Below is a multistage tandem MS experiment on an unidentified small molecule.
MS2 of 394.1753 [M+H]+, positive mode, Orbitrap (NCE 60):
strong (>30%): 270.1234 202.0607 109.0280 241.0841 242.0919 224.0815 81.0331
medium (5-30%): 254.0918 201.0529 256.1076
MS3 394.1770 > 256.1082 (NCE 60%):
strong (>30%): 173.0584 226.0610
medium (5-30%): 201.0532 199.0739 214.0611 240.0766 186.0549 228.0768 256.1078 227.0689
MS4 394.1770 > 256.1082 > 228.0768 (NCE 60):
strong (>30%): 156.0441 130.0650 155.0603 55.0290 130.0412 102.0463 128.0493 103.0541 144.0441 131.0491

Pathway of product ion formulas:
C22H24N3O4+ -(C8H10O2)-> C14H14N3O2+ -(C2H4)-> C12H10N3O2+
{"formula": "C22H23N3O4", "smiles": "C=C(C)COc1ccc(-c2nc(N)ncc2Oc2ccccc2OCC)c(O)c1"}
